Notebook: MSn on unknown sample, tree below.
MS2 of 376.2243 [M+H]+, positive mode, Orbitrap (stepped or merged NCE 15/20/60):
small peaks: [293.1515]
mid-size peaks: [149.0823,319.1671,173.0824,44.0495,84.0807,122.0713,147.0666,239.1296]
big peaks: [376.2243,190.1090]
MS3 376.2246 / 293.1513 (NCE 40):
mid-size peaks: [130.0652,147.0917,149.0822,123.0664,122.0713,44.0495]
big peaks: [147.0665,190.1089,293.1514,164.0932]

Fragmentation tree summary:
C21H26N7+, minus C5H9N gives C16H17N6+
Formula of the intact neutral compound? C21H25N7
What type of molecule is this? Diazinanes / Piperazines
Suggested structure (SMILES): Cc1cc(Nc2cc(N3CCN(C)CC3)nc(C=Cc3ccccc3)n2)n[nH]1
